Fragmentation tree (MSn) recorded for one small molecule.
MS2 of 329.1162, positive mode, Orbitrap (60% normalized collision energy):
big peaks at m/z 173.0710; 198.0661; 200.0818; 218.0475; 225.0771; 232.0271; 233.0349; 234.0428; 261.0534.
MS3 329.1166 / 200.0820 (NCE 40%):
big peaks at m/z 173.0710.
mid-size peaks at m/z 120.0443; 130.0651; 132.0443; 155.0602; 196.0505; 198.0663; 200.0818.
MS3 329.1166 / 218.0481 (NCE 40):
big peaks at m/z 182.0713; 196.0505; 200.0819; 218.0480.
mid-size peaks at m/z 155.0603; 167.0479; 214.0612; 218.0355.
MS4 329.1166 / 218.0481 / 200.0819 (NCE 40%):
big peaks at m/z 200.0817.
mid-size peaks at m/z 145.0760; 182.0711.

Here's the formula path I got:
C17H18ClN4O+, minus C6H8ClN gives C11H10N3O+
C17H18ClN4O+, minus C6H9NO gives C11H9ClN3+
1. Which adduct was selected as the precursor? [M+H]+
2. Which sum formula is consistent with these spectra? C17H17ClN4O
3. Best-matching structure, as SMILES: CN1C(=O)c2ccccc2N(C2CCCC2)c2nc(Cl)ncc21
4. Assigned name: 2-chloro-11-cyclopentyl-5-methyl-5H-benzo[e]pyrimido[5,4-b][1,4]diazepin-6(11H)-one
